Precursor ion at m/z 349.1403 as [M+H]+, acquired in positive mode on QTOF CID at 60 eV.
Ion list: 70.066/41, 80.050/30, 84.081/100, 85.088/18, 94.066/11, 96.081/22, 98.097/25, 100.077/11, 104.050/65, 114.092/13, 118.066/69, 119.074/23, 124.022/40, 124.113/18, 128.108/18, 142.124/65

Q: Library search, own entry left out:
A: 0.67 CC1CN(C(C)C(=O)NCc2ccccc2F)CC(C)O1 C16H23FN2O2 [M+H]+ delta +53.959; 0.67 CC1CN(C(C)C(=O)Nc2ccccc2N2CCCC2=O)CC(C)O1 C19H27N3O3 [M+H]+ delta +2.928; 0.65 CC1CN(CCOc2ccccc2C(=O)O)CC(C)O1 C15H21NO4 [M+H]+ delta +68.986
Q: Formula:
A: C15H22F2N2O3S
Q: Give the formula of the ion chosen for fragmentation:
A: C15H23F2N2O3S+
Q: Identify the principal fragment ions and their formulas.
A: 142.124 C8H16NO+, 84.081 C5H10N+, 70.066 C4H8N+
Q: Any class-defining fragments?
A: 100.077 = methylene-morpholinium
Q: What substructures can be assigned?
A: sulfone, tertiary amine, aniline nitrogen, benzene ring, morpholine
Q: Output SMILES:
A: CC1CN(CCNc2ccccc2S(=O)(=O)C(F)F)CC(C)O1
